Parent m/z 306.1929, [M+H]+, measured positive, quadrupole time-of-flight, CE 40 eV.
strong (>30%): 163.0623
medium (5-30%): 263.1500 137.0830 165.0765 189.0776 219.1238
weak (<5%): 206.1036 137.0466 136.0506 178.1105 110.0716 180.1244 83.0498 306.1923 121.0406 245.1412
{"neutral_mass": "305.1852", "formula": "C15H23N5O2", "smiles": "CC1CC(C(=O)Nc2cnc(N3CCNCC3)nc2)C(C)O1"}
